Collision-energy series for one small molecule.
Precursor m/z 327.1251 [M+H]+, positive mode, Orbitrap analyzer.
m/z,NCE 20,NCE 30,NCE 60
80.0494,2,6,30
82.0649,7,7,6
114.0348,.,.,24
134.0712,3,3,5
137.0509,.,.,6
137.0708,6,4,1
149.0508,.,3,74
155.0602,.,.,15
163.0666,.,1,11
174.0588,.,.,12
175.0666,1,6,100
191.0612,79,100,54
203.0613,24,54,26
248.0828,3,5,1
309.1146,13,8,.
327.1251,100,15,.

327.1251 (C17H16FN4O2+) is most intense at low collision energy but is overtaken by 175.0666 (C10H8FN2+) at high collision energy.
Q: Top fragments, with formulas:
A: 309.1146 C17H14FN4O+, 203.0613 C11H8FN2O+, 191.0612 C10H8FN2O+, 175.0666 C10H8FN2+, 174.0588 C10H7FN2+, 163.0666 C9H8FN2+, 155.0602 C10H7N2+, 149.0508 C8H6FN2+
Q: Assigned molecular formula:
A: C17H15FN4O2
Q: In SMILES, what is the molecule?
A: O=C(Cn1cccc1)N1CCc2nc3ccc(F)cn3c(=O)c2C1
